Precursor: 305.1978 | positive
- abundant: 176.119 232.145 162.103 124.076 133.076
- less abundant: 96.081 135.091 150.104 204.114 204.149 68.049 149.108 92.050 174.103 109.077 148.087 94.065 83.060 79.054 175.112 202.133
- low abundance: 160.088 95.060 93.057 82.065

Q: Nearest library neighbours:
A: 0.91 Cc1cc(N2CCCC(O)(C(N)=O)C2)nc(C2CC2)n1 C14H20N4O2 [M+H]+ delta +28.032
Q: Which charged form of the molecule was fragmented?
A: [M+H]+
Q: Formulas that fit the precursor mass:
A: C13H25FN4O3 (-1.8 ppm), C16H24N4O2 (+2.0 ppm), C11H24F4N4O (+6.2 ppm), C15H28O6 (+6.4 ppm); 12 CHNOPSFCl formulas within 10 ppm
Q: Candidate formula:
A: C16H24N4O2
Q: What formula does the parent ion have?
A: C16H25N4O2+
Q: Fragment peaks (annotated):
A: 232.145 C13H18N3O+; 176.119 C10H14N3+; 162.103 C9H12N3+
Q: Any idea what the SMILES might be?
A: CNC(=O)CC1(O)CCCN(c2cc(C)nc(C3CC3)n2)C1
Q: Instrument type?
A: Bruker timsTOF Pro 2
Q: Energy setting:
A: 60 eV
Q: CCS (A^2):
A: 172.9
